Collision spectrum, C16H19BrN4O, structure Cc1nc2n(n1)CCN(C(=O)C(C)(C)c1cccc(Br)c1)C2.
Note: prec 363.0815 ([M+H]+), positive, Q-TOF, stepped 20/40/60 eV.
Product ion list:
363.083 100
196.997 26
168.965 21
111.080 9
118.078 8
138.091 8
137.083 8
110.072 7
